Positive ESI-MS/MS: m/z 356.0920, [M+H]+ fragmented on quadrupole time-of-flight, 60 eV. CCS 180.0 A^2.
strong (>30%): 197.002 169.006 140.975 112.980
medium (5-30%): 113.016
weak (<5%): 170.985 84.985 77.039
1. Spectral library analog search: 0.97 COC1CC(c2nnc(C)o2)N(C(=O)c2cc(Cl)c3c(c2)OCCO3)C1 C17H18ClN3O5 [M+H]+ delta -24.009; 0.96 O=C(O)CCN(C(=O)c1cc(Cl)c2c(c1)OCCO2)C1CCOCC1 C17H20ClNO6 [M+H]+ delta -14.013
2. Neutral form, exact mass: 355.0823
3. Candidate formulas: C11H15F6NO5 (-2.0 ppm), C19H14FNO5 (-2.5 ppm), C17H13F4NO3 (+4.4 ppm), C10H21F3NO5PS (+4.8 ppm), C16H18ClNO6 (+6.9 ppm); 110 CHNOPSFCl formulas within 10 ppm
4. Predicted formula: C16H18ClNO6
5. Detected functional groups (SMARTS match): carboxylic acid; amide; benzene ring; aryl chloride
6. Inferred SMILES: O=C(O)CN(C(=O)c1cc(Cl)c2c(c1)OCCO2)C1CCOCC1
7. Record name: 2-[1-(8-chloro-2,3-dihydro-1,4-benzodioxin-6-yl)-N-(oxan-4-yl)formamido]acetic acid
